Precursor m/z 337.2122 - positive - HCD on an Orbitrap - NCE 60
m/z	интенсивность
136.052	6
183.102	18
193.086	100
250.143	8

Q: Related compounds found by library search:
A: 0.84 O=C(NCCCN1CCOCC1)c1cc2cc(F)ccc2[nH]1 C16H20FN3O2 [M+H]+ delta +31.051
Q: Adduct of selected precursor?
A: [M+H]+
Q: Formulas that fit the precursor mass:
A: C18H28N2O4 (0.0 ppm), C18H34ClFS (-1.4 ppm), C19H24N6 (-3.9 ppm), C21H27F3 (-4.6 ppm); 13 CHNOPSFCl formulas within 5 ppm
Q: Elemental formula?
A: C18H28N2O4
Q: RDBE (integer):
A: 6
Q: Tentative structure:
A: CCOc1cc(OCC)cc(C(=O)NCCCN2CCOCC2)c1
Q: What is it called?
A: 3,5-diethoxy-N-(3-morpholin-4-ylpropyl)benzamide
